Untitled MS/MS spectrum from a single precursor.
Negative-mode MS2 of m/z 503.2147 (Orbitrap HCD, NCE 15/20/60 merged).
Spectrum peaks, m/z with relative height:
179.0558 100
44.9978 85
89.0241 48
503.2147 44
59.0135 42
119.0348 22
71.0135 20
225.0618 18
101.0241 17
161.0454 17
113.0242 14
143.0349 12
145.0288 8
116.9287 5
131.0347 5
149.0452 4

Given [M+HCOO]-, one obtains M = 503.2147 - 44.9982 = 458.2165 Da.
Note: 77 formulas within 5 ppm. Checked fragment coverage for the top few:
C23H30N4O6 -0.1 ppm, 99%
C23H38O5S2 +0.9 ppm, 99%
C22H34O10 +2.8 ppm, 99%
Result: C22H34O10 (+2.8 ppm, RDBE 6). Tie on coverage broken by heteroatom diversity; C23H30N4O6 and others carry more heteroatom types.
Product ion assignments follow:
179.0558 C6H11O6-, loss of C17H24O6
119.0348 C4H7O4-, loss of C19H28O8
101.0241 C4H5O3-, loss of C19H30O9
89.0241 C3H5O3-, loss of C20H30O9
71.0135 C3H3O2-, loss of C20H32O10
59.0135 C2H3O2-, loss of C21H32O10; acetate or sugar cross-ring ion
44.9978 CHO2-, loss of C22H34O10
Candidate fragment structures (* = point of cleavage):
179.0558 *OC1OC(CO)C(O)C(O)C1O
119.0348 *OC(CO)C(O)C(*)O
101.0241 *C(O)C(O)C(*)CO
71.0135 *OC(=O)C(*)=C
Identify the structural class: Lipids and lipid-like molecules > Prenol lipids
Note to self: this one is C=C(C(=O)OC)C1CCC2(C)C(OC3OC(CO)C(O)C(O)C3O)CC(=O)C(C)C2C1O, C22H34O10.
Heads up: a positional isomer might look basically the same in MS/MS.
